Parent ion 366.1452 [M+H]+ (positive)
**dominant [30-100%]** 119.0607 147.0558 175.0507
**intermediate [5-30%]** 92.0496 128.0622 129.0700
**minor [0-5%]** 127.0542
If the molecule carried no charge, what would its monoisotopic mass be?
365.1376
Molecular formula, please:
C20H19N3O4
Exercise: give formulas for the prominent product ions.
175.0507 C9H7N2O2+, 147.0558 C8H7N2O+, 129.0700 C10H9+, 128.0622 C10H8+, 119.0607 C7H7N2+
Present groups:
carboxylic acid, amide, benzene ring, pyrrolidine, imidazole
Structure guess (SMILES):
Cn1c(=O)[nH]c2ccc(C(=O)N3CC(C(=O)O)C(c4ccccc4)C3)cc21
Instrument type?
Bruker timsTOF Pro 2
Energy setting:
60 eV
Collision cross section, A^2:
190.8
